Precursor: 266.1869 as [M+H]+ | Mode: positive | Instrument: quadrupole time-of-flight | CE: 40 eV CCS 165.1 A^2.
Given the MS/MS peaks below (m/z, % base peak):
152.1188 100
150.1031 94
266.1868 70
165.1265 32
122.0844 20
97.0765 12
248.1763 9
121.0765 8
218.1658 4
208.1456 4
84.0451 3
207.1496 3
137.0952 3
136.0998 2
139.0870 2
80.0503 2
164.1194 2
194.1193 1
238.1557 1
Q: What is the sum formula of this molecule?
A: C14H23N3O2
Q: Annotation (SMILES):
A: CCc1nc(C)cc(N(C)CC2(O)CCOCC2)n1
Q: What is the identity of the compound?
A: 4-{[(2-ethyl-6-methylpyrimidin-4-yl)(methyl)amino]methyl}oxan-4-ol
